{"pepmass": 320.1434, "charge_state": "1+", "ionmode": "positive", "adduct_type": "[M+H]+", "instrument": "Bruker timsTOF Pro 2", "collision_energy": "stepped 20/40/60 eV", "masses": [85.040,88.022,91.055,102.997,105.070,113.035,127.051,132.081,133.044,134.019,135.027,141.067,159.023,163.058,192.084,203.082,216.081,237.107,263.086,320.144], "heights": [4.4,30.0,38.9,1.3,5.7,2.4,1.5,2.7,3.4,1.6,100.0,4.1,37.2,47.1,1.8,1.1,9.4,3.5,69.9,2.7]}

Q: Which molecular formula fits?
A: C16H21N3O2S
Q: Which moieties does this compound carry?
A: amide, tertiary amine, urea, thioether, benzene ring
Q: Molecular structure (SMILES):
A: C=CCNC(=O)NC(=O)CN1CCSCC1c1ccccc1
Q: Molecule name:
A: 1-[2-(3-phenylthiomorpholin-4-yl)acetyl]-3-(prop-2-en-1-yl)urea
